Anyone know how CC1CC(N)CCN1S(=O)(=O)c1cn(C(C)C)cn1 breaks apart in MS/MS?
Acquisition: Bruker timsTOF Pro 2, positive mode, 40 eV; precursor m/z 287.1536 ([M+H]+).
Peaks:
[82.066, 4][C5H8N+] [87.002, 4][C2H3N2S+] [96.082, 4][C6H10N+] [97.089, 2][C6H11N+] [109.077, 7][C6H9N2+]
[114.037, 3][C5H8NS+] [114.997, 5][C3H3N2OS+] [130.992, 38][C3H3N2O2S+] [141.049, 3] [148.018, 3]
[157.044, 4][C6H9N2OS+] [173.039, 100][C6H9N2O2S+] [190.066, 3][C6H12N3O2S+] [191.050, 6] [202.066, 5][C7H12N3O2S+]
[216.081, 5][C8H14N3O2S+]
